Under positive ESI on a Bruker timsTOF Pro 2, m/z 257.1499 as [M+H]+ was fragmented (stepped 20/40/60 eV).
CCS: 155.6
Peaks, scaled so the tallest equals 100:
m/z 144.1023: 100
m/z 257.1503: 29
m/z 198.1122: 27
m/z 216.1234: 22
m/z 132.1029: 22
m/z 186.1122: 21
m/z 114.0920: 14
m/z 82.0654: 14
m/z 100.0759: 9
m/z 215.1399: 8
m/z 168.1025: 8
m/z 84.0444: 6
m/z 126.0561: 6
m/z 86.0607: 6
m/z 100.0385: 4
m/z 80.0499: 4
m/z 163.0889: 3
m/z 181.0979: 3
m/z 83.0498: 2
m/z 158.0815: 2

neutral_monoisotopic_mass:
256.1423
What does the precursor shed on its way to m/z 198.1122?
C2H5NO
Neutral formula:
C12H20N2O4
Molecular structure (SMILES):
N1(C(=O)C2CN(C(C)=O)C2)CC(OC)CC1CO
